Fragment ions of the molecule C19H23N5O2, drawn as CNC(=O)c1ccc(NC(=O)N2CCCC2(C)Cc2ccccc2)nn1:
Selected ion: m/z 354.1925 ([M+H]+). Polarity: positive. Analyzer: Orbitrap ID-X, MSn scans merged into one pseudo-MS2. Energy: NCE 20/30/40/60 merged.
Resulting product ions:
major, over 30%: [202.1226 [C13H16NO+] 153.0770 [C6H9N4O+] 84.0807 [C5H10N+]]
moderate, 5 to 30%: [354.1921 [C19H24N5O2+] 176.1434 [C12H18N+] 91.0542 [C7H7+] 79.0290 [C4H3N2+] 58.0287 [C2H4NO+]]
minor, up to 5%: [186.0914 [C12H12NO+] 179.0927 [C8H11N4O+] 179.0564 [C7H7N4O2+] 140.0455 117.0699 [C9H9+] 105.0699 [C8H9+] 96.0556 [C4H6N3+] 65.0385 [C5H5+]]
